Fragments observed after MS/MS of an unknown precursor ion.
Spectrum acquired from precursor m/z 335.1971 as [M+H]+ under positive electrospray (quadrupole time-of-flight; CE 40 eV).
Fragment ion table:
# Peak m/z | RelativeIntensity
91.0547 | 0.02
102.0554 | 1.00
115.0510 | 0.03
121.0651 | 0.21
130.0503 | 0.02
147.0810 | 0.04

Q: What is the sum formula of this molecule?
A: C18H26N2O4
Q: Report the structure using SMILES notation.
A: COC(=O)N(C)CC(=O)N1CCCCCC1c1ccc(OC)cc1
